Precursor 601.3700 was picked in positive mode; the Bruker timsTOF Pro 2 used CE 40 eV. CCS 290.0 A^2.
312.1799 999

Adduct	[2M+Na]+
Formula	C15H23N5O
Fragments	312.1799 C15H23N5NaO+
Rdbe	7
